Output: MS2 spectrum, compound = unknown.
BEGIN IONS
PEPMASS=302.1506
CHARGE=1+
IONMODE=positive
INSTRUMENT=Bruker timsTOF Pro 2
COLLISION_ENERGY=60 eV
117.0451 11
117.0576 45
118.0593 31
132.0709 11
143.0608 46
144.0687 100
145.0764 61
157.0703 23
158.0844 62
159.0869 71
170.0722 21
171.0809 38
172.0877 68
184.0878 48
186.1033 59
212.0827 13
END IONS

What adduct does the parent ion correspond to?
[M+H]+
Formula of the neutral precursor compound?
C16H19N3O3
Report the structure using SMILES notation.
CCOC(=O)c1cnc2nc(C)ccc2c1N1CCOCC1
